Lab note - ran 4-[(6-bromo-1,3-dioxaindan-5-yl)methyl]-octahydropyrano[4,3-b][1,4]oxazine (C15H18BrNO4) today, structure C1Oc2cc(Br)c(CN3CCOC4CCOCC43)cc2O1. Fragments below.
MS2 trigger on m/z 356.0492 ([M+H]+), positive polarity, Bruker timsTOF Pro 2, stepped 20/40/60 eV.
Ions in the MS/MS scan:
78.047; I=14
154.950; I=6
212.955; I=100
356.050; I=7
CCS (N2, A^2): 166.8
